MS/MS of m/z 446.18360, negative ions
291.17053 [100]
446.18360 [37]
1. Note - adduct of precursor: [M+Cl]-
2. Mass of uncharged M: 411.2158
3. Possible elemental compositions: C16H26FN9O3 (-0.2 ppm), C18H30ClN7O2 (-1.8 ppm), C20H33ClF3NO2 (-2.4 ppm), C21H31F2N3OS (-3.4 ppm), C23H29N3O4 (-3.9 ppm); 38 CHNOPSFCl formulas within 5 ppm
4. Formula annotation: C23H29N3O4
5. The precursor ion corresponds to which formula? C23H29ClN3O4-
6. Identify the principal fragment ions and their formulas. 291.17053 C16H23N2O3-
7. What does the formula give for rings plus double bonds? 11
8. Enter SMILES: COc1ccc(CCNC(=O)NC2CCCC(OC(=O)Nc3ccccc3)C2)cc1
9. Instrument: Orbitrap ID-X
10. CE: 20% (normalized)
